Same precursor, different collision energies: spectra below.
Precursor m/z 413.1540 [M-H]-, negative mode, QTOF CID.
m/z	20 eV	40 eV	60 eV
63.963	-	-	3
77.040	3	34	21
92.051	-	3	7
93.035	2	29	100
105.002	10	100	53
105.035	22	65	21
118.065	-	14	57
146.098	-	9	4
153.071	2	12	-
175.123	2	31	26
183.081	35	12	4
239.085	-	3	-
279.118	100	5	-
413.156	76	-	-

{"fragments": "153.071 C12H9-; 118.065 C8H8N-; 105.035 C7H5O-; 105.002 C3H5O2S-; 93.035 C6H5O-; 77.040 C6H5-", "formula": "C22H26N2O4S", "smiles": "O=C(NC1CCN(S(=O)(=O)C2CC2)CC1)C(Oc1ccccc1)c1ccccc1"}
